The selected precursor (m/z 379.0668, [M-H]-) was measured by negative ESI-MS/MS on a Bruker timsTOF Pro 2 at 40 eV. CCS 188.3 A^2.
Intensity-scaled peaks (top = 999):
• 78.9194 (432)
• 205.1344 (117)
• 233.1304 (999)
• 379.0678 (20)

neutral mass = 380.0736
formula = C17H21BrN2O3
fragments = 233.1304 C13H17N2O2-, 205.1344 C12H17N2O-, 78.9194 Br-
groups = amide; furan; aryl bromide
smiles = O=C(CNC(=O)c1ccc(Br)o1)NC12CC3CC(CC(C3)C1)C2
